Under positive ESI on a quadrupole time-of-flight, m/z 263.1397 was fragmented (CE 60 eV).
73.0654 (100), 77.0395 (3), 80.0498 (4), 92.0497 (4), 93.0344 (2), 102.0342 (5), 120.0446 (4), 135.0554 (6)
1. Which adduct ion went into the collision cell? [M+H]+
2. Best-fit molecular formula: C14H18N2O3
3. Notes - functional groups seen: methoxy; benzene ring
4. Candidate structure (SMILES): CCOc1cccc(-c2noc(C(C)(C)OC)n2)c1
5. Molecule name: 3-(3-ethoxyphenyl)-5-(2-methoxypropan-2-yl)-1,2,4-oxadiazole
